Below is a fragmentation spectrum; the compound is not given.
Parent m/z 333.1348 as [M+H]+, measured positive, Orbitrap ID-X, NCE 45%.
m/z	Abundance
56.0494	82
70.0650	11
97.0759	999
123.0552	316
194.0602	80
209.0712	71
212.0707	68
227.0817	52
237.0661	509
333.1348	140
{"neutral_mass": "332.1273", "formula": "C19H16N4O2", "smiles": "Cc1cc(C(=O)Nc2cccc(-c3nc4ccccc4o3)c2)n(C)n1"}
